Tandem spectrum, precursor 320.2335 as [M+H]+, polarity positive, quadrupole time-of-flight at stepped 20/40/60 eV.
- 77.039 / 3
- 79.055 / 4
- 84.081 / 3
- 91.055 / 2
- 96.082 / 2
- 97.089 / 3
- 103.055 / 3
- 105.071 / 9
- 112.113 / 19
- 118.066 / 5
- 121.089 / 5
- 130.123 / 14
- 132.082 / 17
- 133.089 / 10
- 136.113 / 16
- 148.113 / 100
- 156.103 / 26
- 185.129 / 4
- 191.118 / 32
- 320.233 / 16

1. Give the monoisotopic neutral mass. 319.2260
2. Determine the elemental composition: C18H29N3O2
3. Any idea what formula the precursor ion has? C18H30N3O2+
4. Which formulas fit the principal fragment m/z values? 191.118 C11H15N2O+; 156.103 C8H14NO2+; 148.113 C10H14N+
5. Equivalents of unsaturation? 6
6. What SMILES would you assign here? Cc1ccc(CNC(=O)N2CCCC2C(C)(C)O)c(N(C)C)c1
